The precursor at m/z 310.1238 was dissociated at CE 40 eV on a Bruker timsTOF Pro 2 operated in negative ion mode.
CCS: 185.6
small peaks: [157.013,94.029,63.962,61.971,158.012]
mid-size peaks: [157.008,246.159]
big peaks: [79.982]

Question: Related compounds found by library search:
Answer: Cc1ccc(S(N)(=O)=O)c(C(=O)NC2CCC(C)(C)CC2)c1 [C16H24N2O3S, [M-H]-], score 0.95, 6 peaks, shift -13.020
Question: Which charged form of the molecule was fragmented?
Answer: [M-H]-
Question: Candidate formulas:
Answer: C14H21N3O3S (+2.3 ppm), C12H23F2N3S2 (+3.0 ppm), C16H22ClNO3 (+7.2 ppm); 33 CHNOPSFCl formulas within 10 ppm
Question: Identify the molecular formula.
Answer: C14H21N3O3S
Question: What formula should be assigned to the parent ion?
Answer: C14H20N3O3S-
Question: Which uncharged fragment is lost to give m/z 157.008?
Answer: C9H15NO
Question: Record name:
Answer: 2-sulfamoyl-N-[(2,2,3,3-tetramethylcyclopropyl)methyl]pyridine-4-carboxamide
Question: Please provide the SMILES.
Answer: CC1(C)C(CNC(=O)c2ccnc(S(N)(=O)=O)c2)C1(C)C
